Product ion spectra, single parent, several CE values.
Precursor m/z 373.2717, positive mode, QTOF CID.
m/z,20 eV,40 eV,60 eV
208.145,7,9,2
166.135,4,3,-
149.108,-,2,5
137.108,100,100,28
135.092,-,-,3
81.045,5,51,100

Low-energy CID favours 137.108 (C8H13N2+), whereas high-energy CID favours 81.045 (C4H5N2+).
Question: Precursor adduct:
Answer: [M+H]+
Question: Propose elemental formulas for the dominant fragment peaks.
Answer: 137.108 C8H13N2+, 81.045 C4H5N2+
Question: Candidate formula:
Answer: C20H32N6O
Question: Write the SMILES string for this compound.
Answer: Cc1nn(C)c(C)c1C1C(CNCc2cnn(CC(C)C)c2)CC(=O)N1C
